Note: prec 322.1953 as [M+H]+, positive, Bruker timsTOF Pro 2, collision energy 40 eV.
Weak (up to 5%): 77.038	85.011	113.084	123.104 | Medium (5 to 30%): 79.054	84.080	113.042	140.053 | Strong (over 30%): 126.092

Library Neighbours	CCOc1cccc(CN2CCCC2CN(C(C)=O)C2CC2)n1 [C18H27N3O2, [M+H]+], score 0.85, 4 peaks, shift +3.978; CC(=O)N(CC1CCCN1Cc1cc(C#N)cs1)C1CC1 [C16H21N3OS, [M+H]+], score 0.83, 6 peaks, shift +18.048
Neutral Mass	321.1875
Formula	C17H27N3OS
Fragments	140.053 C7H10NS+; 126.092 C7H12NO+; 84.080 C5H10N+; 79.054 C6H7+
Smiles	CC(C)c1cnc(CN2CCCC2CN(C(C)=O)C2CC2)s1
Name	N-cyclopropyl-N-[(1-{[5-(propan-2-yl)-1,3-thiazol-2-yl]methyl}pyrrolidin-2-yl)methyl]acetamide
